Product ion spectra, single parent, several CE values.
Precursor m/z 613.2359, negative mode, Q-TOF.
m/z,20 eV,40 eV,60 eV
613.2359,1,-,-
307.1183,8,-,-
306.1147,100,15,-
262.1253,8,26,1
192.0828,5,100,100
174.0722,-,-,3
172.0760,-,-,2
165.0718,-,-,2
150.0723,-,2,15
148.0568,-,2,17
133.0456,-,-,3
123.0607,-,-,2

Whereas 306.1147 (C16H17FNO4-) is the most intense fragment under gentle conditions, 192.0828 (C11H11FNO-) prevails under harsh ones.
Selected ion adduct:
[2M-H]-
What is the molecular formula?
C16H18FNO4
Which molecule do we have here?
6-fluoro-2-[2-(1-hydroxycyclobutyl)acetyl]-1,2,3,4-tetrahydroisoquinoline-7-carboxylic acid
Proposed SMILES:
c12cc(F)c(C(=O)O)cc1CN(C(=O)CC1(O)CCC1)CC2
